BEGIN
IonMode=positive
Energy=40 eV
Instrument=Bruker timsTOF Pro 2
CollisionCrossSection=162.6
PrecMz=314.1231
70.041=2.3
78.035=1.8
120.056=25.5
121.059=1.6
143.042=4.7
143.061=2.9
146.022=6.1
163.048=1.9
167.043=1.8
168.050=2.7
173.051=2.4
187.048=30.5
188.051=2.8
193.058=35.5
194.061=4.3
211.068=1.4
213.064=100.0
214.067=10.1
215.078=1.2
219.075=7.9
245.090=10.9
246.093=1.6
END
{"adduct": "[M+H]+", "candidate_formulas": "C13H14F3N5O (+2.5 ppm), C11H19F3N3O2P (-2.8 ppm), C12H18F3NO5 (+6.8 ppm), C10H15N7O5 (+7.5 ppm), C10H18F3N5OS (-8.3 ppm); 36 CHNOPSFCl formulas within 10 ppm", "formula": "C13H14F3N5O", "rdbe": "8", "smiles": "COC1CC(c2ncn[nH]2)N(c2cccc(C(F)(F)F)n2)C1", "name": "2-[(2S,4R)-4-methoxy-2-(1H-1,2,4-triazol-5-yl)pyrrolidin-1-yl]-6-(trifluoromethyl)pyridine"}
